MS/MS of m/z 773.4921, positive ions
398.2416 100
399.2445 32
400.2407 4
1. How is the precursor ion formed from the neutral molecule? [2M+Na]+
2. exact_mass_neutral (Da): 375.2522
3. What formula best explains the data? C21H33N3O3
4. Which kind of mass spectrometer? Bruker timsTOF Pro 2
5. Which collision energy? 20 eV
6. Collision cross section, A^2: 284.3
